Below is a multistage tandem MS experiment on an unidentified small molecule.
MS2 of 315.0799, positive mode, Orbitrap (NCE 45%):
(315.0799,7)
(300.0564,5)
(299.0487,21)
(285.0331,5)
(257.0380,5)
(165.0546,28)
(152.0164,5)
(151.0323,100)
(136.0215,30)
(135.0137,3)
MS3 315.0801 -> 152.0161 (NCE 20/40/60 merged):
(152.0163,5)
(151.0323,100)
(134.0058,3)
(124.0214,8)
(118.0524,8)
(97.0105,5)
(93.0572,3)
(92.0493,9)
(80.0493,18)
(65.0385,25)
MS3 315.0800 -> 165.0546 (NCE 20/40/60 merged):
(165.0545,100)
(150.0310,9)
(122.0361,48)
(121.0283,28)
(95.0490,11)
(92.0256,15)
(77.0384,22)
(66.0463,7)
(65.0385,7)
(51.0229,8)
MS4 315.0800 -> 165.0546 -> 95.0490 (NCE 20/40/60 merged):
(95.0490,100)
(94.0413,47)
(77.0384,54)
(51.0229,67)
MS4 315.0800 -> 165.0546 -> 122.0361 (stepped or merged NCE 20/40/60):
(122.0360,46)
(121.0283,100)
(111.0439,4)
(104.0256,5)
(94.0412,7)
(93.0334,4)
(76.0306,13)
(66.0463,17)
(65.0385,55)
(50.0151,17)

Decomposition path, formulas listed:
C16H15N2O3S+ -(C7H6N2S)-> C9H9O3+ -(C3H2O2)-> C6H7O+
C16H15N2O3S+ -(C7H6N2S)-> C9H9O3+ -(C2H3O)-> C7H6O2+
{"adduct": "[M+H]+", "formula": "C16H14N2O3S", "smiles": "COc1cccc(C(=O)Nc2ccc3ncsc3c2)c1OC"}
